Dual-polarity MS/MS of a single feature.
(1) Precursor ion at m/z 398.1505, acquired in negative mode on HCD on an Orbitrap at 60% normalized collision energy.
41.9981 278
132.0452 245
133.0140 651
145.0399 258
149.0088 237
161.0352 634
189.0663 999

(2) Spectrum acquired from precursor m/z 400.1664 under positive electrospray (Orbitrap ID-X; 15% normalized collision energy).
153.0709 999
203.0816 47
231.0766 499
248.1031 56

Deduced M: 399.1578 from 398.1505 as [M-H]-, 399.1591 from 400.1664 as [M+H]+.
Which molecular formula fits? C21H22FN3O4. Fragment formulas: from the [M-H]- precursor, 189.0663 C10H9N2O2-, 161.0352 C8H5N2O2-, 145.0399 C8H5N2O-, 132.0452 C8H6NO-, 41.9981 CNO-. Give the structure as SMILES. CCn1c(=O)c2ccccc2n(CC(=O)NC(C)c2cc(F)ccc2OC)c1=O.
